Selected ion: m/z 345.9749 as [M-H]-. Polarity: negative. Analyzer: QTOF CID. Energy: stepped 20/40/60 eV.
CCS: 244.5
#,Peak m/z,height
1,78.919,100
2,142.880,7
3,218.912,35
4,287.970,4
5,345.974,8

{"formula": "C12H14BrNO4S", "diagnostic_ions": "78.919 = bromide", "smiles": "O=C(O)CN(CC1CC1)S(=O)(=O)c1ccccc1Br"}
